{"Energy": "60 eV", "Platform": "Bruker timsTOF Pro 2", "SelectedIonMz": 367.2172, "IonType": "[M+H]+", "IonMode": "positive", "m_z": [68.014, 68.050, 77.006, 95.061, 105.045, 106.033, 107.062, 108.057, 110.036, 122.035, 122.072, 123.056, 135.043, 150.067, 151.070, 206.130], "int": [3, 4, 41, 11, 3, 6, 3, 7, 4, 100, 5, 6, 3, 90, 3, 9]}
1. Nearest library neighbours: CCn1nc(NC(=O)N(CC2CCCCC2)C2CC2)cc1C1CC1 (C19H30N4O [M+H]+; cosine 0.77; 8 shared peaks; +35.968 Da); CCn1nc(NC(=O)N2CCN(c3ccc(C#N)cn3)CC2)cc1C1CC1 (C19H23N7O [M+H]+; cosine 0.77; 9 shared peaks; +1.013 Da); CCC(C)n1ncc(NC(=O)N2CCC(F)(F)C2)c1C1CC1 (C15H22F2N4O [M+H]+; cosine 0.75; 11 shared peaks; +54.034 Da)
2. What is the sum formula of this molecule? C18H30N4O2S
3. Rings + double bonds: 6
4. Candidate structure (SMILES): CC(C)Cn1ncc(NC(=O)N2CCS(=O)C(C)(C)CC2)c1C1CC1
